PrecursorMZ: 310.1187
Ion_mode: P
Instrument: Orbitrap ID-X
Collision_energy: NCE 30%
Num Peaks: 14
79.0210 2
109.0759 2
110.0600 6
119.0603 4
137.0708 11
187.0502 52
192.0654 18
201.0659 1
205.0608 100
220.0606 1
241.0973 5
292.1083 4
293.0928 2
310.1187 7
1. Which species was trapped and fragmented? [M+H]+
2. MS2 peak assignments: 187.0502 C10H7N2O2+; 119.0603 C7H7N2+; 110.0600 C6H8NO+
3. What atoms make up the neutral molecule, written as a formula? C17H15N3O3
4. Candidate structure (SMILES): COc1ccc(NC(=O)c2cnc3c(C)cccn3c2=O)cc1
